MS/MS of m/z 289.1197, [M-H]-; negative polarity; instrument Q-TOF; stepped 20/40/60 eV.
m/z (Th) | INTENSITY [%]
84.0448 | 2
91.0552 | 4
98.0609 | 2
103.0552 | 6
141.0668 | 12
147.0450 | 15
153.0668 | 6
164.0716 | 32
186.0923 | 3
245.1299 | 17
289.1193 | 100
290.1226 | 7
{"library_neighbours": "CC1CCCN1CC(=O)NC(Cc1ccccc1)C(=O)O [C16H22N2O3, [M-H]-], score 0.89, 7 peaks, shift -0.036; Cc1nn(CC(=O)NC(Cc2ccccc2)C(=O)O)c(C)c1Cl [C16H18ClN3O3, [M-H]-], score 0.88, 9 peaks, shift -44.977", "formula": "C15H18N2O4", "fragments": "245.1299 C14H17N2O2-; 164.0716 C9H10NO2-; 153.0668 C7H9N2O2-; 147.0450 C9H7O2-; 141.0668 C6H9N2O2-", "smiles": "c1cccc(CC(NC(=O)CN2CCCC2=O)C(=O)O)c1", "name": "(2S)-2-[2-(2-oxopyrrolidin-1-yl)acetamido]-3-phenylpropanoic acid"}
